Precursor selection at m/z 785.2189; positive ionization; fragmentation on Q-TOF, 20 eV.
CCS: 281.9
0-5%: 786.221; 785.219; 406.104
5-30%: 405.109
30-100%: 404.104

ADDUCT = [2M+Na]+
FORMULA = C20H19N3O3S
